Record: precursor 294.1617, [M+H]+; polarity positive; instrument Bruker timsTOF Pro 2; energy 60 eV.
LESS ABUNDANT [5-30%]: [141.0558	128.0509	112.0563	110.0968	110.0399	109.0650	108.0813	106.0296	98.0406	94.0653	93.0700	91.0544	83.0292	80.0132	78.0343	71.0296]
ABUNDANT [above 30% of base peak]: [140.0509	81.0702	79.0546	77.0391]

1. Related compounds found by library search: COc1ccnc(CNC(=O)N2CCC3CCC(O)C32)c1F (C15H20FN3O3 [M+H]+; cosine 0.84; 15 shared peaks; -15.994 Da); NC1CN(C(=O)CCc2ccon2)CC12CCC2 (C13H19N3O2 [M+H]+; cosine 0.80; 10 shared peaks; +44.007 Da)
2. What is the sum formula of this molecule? C15H20FN3O2
3. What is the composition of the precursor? C15H21FN3O2+
4. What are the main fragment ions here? 140.0509 C7H7FNO+, 79.0546 C6H7+, 77.0391 C6H5+
5. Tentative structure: COc1ccnc(CNC(=O)C2NCC23CCCC3)c1F
6. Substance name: N-[(3-fluoro-4-methoxypyridin-2-yl)methyl]-2-azaspiro[3.4]octane-1-carboxamide
